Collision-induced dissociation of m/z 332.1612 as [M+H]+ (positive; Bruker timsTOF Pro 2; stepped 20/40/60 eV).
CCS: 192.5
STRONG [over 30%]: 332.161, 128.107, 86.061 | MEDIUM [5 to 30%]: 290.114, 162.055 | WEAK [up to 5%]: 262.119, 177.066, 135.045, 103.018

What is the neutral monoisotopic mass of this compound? 331.1532
What's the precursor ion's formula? C17H22N3O4+
What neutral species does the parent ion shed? C3H6 (propene) to 290.114
Formula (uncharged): C17H21N3O4
Note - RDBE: 9
Identify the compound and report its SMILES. COC(=O)c1ccc(-c2noc(C3CN(C(C)C)CCO3)n2)cc1
